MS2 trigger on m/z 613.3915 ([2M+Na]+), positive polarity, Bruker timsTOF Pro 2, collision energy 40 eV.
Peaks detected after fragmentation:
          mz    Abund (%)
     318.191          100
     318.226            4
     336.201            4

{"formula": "C14H25N5O2", "rdbe": "5"}
